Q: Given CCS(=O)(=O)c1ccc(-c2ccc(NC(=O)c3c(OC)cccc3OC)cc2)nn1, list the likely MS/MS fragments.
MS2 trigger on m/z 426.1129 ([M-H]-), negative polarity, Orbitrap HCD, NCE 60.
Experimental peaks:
'41.9981': 8 = CNO-
'63.9619': 44 = O2S-
'93.0010': 36 = C2H5O2S-
'93.0339': 11 = C6H5O-
'121.0290': 13 = C7H5O2-
'184.0395': 100
